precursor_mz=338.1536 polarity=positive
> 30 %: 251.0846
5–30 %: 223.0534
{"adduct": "[M+H]+", "neutral_mass": "337.1460", "formula": "C16H23N3O3S", "name": "ethyl 4-({[2-(morpholin-4-yl)ethyl]carbamothioyl}amino)benzoate", "smiles": "CCOC(=O)c1ccc(NC(=S)NCCN2CCOCC2)cc1", "instrument": "Orbitrap ID-X", "collision_energy": "NCE 30"}
